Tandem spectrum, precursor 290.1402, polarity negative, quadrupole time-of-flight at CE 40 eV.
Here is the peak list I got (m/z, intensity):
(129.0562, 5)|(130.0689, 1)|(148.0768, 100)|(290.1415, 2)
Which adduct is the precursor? [M-H]-
Candidate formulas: C9H21N7O2S (-0.9 ppm), C16H21NO4 (+1.4 ppm), C17H22FNS (+6.1 ppm); 17 CHNOPSFCl formulas within 10 ppm
Which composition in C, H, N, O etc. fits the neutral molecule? C16H21NO4
Main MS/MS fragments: 148.0768 C9H10NO-, 129.0562 C6H9O3-
Proposed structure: CCc1ccccc1C(=O)NCC1(C(=O)O)CCOCC1
Chemical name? 4-{[(2-ethylphenyl)formamido]methyl}oxane-4-carboxylic acid
